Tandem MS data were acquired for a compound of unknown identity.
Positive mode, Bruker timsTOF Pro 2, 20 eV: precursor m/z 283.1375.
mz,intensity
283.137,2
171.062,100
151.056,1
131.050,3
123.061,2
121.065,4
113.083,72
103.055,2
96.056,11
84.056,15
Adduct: [M+H]+
Formula: C13H16F2N4O
Name: {1-[3-(difluoromethoxy)phenyl]ethyl}[(1-methyl-1H-1,2,4-triazol-5-yl)methyl]amine
Smiles: CC(NCc1ncnn1C)c1cccc(OC(F)F)c1
